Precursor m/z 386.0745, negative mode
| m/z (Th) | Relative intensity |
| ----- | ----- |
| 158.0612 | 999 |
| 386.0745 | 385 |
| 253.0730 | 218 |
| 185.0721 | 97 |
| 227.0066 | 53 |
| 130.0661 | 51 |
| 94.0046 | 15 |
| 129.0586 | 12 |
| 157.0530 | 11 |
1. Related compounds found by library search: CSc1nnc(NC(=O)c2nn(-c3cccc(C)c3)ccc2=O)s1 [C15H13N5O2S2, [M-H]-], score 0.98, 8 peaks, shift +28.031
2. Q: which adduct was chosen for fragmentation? [M-H]-
3. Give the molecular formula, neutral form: C17H17N5O2S2
4. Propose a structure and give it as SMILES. CCCSc1nnc(NC(=O)c2nn(-c3cccc(C)c3)ccc2=O)s1
5. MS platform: Bruker timsTOF Pro 2
6. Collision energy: stepped 20/40/60 eV
7. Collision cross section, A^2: 205.5
